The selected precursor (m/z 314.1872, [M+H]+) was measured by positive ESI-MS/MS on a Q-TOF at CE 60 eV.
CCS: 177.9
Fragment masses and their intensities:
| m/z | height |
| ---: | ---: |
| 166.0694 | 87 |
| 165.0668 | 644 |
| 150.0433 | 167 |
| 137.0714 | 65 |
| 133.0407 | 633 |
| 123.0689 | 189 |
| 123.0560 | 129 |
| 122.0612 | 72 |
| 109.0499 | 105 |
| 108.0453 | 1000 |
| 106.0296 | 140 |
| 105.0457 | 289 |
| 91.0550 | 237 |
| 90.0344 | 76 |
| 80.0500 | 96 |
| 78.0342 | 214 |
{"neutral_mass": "313.1790", "precursor_ion": "C18H24N3O2+", "fragments": "165.0668 C8H9N2O2+; 150.0433 C7H6N2O2+; 133.0407 C7H5N2O+; 123.0689 C7H9NO+; 108.0453 C6H6NO+; 105.0457 C6H5N2+; 91.0550 C7H7+; 78.0342 C5H4N+", "diagnostic_ions": "91.0550 = benzyl/tropylium", "formula": "C18H23N3O2", "rdbe": "9", "groups": "methoxy; urea; benzene ring; pyridine", "smiles": "COc1ccc(CNC(=O)NC(c2ccccc2)C(C)C)cn1"}
